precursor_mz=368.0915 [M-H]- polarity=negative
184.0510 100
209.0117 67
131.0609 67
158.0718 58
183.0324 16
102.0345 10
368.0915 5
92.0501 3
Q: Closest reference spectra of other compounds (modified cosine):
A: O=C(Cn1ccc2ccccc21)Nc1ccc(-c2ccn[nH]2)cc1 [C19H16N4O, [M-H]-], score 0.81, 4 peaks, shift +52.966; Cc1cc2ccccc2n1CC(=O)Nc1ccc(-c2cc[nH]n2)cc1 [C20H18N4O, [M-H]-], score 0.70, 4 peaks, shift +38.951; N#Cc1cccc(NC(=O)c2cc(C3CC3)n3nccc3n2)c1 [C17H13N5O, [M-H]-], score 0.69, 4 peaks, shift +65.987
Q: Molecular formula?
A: C18H16ClN5O2
Q: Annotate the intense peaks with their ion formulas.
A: 209.0117 C9H6ClN2O2-; 184.0510 C10H6N3O-; 183.0324 C8H8ClN2O-; 158.0718 C9H8N3-; 131.0609 C8H7N2-; 102.0345 C7H4N-; 92.0501 C6H6N-
Q: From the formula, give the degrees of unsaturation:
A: 13
Q: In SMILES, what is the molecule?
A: CC(=O)Nc1cc(NC(=O)Cc2cnn(-c3ccccc3)n2)ccc1Cl
Q: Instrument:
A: Orbitrap ID-X
Q: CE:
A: NCE 30%
